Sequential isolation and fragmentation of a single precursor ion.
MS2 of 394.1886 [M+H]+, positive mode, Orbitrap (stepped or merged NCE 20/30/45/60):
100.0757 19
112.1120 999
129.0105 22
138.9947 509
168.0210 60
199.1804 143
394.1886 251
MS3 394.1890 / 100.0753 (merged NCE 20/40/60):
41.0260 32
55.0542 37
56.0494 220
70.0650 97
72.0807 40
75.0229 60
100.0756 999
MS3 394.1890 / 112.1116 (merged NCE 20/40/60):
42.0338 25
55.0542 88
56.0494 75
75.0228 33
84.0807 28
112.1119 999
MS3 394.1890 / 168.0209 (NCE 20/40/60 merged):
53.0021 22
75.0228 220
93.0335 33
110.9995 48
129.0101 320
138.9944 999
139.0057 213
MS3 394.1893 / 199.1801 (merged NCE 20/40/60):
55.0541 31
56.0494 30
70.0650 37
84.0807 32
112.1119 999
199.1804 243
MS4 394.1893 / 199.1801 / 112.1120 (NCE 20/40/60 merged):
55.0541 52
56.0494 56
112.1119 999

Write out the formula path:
C20H29ClN3O3+, minus C15H19ClN2O2 gives C5H10NO+
C20H29ClN3O3+, minus C13H15ClN2O3 gives C7H14N+
C20H29ClN3O3+, minus C12H22N2O2 gives C8H7ClNO+
C20H29ClN3O3+, minus C9H6ClNO2 gives C11H23N2O+, minus C4H9NO gives C7H14N+
{"formula": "C20H28ClN3O3", "smiles": "O=C(NCC(=O)N1CCC(CCN2CCOCC2)CC1)c1cccc(Cl)c1"}
